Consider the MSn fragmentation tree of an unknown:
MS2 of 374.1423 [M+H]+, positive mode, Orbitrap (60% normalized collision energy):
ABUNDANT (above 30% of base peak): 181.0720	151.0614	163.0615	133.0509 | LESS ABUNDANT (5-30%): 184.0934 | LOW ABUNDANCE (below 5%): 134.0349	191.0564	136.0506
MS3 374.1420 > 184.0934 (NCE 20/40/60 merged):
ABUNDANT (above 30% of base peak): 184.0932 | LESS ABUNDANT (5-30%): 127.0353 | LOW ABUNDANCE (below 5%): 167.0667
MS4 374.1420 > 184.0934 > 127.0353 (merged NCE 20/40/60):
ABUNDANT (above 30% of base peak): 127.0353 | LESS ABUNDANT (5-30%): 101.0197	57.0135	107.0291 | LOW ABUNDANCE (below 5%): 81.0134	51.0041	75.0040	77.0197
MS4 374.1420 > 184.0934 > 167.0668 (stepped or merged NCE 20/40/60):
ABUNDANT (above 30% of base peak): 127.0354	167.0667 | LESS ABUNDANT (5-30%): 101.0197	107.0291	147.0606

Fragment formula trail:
C18H18F2N5O2+ -(C8H6N4O2)-> C10H12F2N+ -(C3H7N)-> C7H5F2+
C18H18F2N5O2+ -(C8H6N4O2)-> C10H12F2N+ -(H3N)-> C10H9F2+
Q: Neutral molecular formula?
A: C18H17F2N5O2
Q: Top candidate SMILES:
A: Cn1ncc2c(=O)n(CC(=O)N3CCC(c4c(F)cccc4F)C3)cnc21
